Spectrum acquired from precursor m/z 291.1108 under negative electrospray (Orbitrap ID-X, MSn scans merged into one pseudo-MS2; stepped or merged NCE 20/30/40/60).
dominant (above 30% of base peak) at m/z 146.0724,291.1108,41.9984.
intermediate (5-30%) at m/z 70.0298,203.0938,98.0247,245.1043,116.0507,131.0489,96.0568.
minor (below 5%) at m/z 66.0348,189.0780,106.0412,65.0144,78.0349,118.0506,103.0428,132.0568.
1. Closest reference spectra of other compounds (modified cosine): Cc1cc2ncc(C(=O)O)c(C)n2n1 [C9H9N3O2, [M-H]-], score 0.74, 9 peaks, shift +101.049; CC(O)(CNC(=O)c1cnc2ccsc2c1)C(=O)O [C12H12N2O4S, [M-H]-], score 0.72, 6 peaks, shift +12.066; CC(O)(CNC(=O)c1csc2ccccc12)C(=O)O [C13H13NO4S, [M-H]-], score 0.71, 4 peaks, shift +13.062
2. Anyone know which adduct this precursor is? [M-H]-
3. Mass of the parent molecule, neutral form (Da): 292.1172
4. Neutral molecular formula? C13H16N4O4
5. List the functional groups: carboxylic acid; amide; alcohol; pyrazole; pyrimidine
6. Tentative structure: Cc1cc2ncc(C(=O)NCC(C)(O)C(=O)O)c(C)n2n1
